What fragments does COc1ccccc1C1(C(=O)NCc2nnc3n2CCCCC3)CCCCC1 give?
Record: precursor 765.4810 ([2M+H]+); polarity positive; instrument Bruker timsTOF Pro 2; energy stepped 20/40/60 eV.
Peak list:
121.0653 4 C8H9O+
167.1294 10 C8H15N4+
181.1452 2
189.1276 9 C13H17O+
383.2448 100 C22H31N4O2+
Collision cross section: 273.4
